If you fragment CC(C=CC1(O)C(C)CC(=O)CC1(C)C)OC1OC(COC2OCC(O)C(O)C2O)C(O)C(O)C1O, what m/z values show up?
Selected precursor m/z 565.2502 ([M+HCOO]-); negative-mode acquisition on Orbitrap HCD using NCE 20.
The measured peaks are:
ABUNDANT: [519.2430 [C24H39O12-]]
LESS ABUNDANT: [293.0865 [C11H17O9-]	149.0453 [C5H9O5-]]
